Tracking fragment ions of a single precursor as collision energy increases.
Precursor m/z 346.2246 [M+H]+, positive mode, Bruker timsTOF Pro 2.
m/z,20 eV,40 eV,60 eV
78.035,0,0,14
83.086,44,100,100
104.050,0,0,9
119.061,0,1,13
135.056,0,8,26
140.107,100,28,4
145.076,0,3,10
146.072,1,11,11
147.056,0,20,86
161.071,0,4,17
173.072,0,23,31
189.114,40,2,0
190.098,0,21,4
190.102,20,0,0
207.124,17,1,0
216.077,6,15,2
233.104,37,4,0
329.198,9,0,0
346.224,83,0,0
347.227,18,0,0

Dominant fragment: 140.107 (C8H14NO+) at low energy, 83.086 (C6H11+) at high energy.
- Give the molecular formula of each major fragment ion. 233.104 C11H13N4O2+, 216.077 C11H10N3O2+, 207.124 C10H15N4O+, 190.098 C10H12N3O+, 189.114 C10H13N4+, 173.072 C10H9N2O+, 161.071 C9H9N2O+, 147.056 C8H7N2O+
- Chemical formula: C18H27N5O2
- Structure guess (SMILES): CN(C(=O)N1CCN(c2ncccc2C(N)=O)CC1)C1CCCCC1
